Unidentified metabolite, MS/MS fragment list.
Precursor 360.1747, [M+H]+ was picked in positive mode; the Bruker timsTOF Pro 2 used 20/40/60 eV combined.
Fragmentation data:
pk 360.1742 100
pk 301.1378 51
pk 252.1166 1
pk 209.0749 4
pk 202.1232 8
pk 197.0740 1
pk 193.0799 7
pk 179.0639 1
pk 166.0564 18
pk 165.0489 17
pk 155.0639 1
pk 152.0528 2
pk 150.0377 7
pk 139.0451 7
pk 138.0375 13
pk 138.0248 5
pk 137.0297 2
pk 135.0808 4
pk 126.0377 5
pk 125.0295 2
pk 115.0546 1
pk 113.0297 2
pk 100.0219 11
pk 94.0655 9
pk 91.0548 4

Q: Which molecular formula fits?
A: C19H25N3O2S
Q: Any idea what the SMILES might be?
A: CC(=O)NC1(c2nc(C)cs2)CCN(CCOc2cccc(C)c2)C1
